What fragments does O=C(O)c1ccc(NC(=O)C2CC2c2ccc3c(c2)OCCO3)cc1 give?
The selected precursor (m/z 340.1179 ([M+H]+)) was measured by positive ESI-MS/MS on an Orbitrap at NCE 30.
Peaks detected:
#ProductMz|rel. int.
203.0701|1.000
175.0753|0.931
204.0653|0.175
131.0489|0.112
149.0596|0.108
120.0442|0.108
132.0807|0.079
160.0754|0.072
175.0393|0.071
136.0518|0.064
177.0904|0.064
164.0343|0.060
147.0441|0.052
